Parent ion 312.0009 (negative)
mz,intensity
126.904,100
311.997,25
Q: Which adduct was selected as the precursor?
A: [M-H]-
Q: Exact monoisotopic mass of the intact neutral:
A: 313.0076
Q: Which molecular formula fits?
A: C11H12IN3
Q: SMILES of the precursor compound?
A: CC(C)Nc1ncnc2ccc(I)cc12
Q: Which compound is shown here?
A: 6-iodo-N-(propan-2-yl)quinazolin-4-amine
Q: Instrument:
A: Orbitrap ID-X
Q: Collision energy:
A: NCE 20
